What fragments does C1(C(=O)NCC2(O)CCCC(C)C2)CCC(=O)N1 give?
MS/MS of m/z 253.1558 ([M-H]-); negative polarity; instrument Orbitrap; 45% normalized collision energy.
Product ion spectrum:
BIG PEAKS, >30%: [82.0295 [C4H4NO-]	85.0404 [C3H5N2O-]	127.0510 [C5H7N2O2-]	141.0668 [C6H9N2O2-]	235.1455 [C13H19N2O2-]]
MID-SIZE PEAKS, 5-30%: [41.9981 [CNO-]	70.0294 [C3H4NO-]	84.0451 [C4H6NO-]	112.0402 [C5H6NO2-]	113.0355 [C4H5N2O2-]	113.0718 [C5H9N2O-]	253.1562 [C13H21N2O3-]]
